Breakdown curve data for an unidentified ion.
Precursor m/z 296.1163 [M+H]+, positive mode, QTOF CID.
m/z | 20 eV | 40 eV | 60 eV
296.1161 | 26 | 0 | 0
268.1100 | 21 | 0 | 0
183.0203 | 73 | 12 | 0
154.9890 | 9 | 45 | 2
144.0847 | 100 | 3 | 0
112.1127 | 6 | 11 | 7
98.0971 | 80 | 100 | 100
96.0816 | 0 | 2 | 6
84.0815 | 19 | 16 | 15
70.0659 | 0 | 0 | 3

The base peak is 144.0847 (C7H14NS+) when the collision energy is low and 98.0971 (C6H12N+) when it is high.
Write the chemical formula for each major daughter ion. 144.0847 C7H14NS+, 112.1127 C7H14N+, 98.0971 C6H12N+, 84.0815 C5H10N+. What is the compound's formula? C10H16F3N5S. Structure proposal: FC(F)(F)Cn1nnnc1SCCN1CCCCC1.
